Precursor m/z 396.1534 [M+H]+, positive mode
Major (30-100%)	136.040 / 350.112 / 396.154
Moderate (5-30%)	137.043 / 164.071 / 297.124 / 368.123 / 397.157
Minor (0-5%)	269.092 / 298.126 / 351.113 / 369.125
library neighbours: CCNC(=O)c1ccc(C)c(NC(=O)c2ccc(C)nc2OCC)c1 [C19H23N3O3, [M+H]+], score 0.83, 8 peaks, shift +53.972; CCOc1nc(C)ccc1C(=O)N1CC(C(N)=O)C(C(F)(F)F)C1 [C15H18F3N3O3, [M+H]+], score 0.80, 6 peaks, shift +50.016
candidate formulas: C19H20F3N3O3 (+1.1 ppm), C12H27ClFN3O8 (-2.4 ppm), C16H21N5O7 (+5.1 ppm); 126 CHNOPSFCl formulas within 10 ppm
formula: C19H20F3N3O3
fragments: 368.123 C17H17F3N3O3+, 350.112 C17H15F3N3O2+, 297.124 C17H17N2O3+
neutral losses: C2H4 (ethylene) to 368.123, C2H6O (ethanol) to 350.112
groups: amide, benzene ring, pyridine, trifluoromethyl
smiles: CCOc1nc(C)ccc1C(=O)Nc1cc(C(=O)NCC(F)(F)F)ccc1C
instrument: Bruker timsTOF Pro 2
collision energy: 20 eV
ccs: 201.2
